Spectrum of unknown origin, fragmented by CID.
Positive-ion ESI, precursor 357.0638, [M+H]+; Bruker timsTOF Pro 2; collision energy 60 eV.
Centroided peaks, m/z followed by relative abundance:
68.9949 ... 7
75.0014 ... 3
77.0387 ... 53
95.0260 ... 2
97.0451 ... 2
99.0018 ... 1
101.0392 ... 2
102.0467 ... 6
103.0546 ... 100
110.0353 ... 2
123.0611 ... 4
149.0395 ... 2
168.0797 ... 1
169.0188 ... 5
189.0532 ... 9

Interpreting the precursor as [M+H]+ gives M = 357.0638 - 1.0073, i.e. 356.0565 Da.
Mass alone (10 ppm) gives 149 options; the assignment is C14H11F3N4O2S, error +2.9 ppm, RDBE 10.
Fragment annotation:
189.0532 C9H8F3O+, loss of C5H4N4OS
103.0546 C8H7+, loss of C6H5F3N4O2S
77.0387 C6H5+, loss of C8H7F3N4O2S; phenyl
68.9949 CF3+, loss of C13H12N4O2S
The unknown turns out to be 5-(1,2-oxazol-3-yl)-N-{1-[4-(trifluoromethoxy)phenyl]ethyl}-1,3,4-thiadiazol-2-amine; its formula is C14H11F3N4O2S and its SMILES is CC(Nc1nnc(-c2ccon2)s1)c1ccc(OC(F)(F)F)cc1.
